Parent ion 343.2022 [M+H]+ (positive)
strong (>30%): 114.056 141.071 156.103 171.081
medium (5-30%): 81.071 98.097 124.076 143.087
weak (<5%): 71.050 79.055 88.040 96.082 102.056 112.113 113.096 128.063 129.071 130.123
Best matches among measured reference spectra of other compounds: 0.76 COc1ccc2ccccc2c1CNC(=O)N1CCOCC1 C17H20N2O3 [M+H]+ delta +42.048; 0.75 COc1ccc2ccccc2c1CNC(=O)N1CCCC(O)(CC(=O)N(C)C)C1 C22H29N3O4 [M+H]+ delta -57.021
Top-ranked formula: C20H26N2O3
Groups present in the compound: methoxy; urea; benzene ring; piperidine
Best-matching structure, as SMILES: COc1ccc2ccccc2c1CNC(=O)N1CCC(OC)CC1C
Instrument: Bruker timsTOF Pro 2
CE: 40 eV
CCS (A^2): 184.2
